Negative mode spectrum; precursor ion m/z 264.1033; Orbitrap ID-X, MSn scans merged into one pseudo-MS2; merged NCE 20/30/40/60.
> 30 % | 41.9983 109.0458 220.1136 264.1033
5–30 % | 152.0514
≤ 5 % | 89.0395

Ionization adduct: [M-H]-. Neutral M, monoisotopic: 265.1114. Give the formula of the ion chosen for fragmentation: C14H15FNO3-. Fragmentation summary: 220.1136 C13H15FNO-, 152.0514 C8H7FNO-, 109.0458 C7H6F-, 41.9983 CNO-. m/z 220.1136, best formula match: C13H15FNO-. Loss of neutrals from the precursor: CO2 (carbon dioxide) to 220.1136. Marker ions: 41.9983 = cyanate. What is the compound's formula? C14H16FNO3. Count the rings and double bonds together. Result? 7. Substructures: carboxylic acid, amide, benzene ring, piperidine, aryl fluoride. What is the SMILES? Cc1cc(C(=O)N2CCCC(C(=O)O)C2)ccc1F.
